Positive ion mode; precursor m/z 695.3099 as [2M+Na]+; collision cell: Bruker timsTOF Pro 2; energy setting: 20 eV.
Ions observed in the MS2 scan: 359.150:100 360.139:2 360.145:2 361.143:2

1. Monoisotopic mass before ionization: 336.1598
2. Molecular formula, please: C16H21FN4O3
